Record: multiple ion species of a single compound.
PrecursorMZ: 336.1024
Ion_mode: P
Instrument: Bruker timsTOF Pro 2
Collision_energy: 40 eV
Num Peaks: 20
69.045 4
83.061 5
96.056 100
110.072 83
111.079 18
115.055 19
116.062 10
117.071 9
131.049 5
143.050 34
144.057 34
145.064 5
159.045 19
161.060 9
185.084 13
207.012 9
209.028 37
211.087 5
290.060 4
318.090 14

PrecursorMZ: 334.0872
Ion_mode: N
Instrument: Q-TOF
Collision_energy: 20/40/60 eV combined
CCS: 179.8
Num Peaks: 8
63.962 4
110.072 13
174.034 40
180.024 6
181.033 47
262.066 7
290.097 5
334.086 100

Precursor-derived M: 335.0951 from 336.1024 as [M+H]+, 335.0945 from 334.0872 as [M-H]-.
What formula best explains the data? C15H17N3O4S
Interpreted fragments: from the [M-H]- precursor, 290.097 C14H16N3O2S-; 262.066 C12H12N3O2S-; 181.033 C9H9O2S-; 174.034 C5H8N3O2S-; 110.072 C5H8N3-
What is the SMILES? CCn1cc(NS(=O)(=O)c2cc(C(=O)O)cc3c2CCC3)cn1
